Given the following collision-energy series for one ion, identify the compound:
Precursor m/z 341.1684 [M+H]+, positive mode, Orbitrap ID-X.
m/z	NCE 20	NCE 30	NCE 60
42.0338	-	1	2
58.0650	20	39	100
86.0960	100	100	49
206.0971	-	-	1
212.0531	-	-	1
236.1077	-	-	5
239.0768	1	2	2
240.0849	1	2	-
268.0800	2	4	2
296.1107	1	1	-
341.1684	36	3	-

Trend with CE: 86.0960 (C5H12N+) dominant early, 58.0650 (C3H8N+) dominant late.
{"fragments": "86.0960 C5H12N+; 58.0650 C3H8N+", "formula": "C20H24N2OS", "class": "Benzothiazines / Phenothiazines", "smiles": "CCC(=O)c1ccc2c(c1)N(CCCN(C)C)c1ccccc1S2", "name": "Propionylpromazine"}
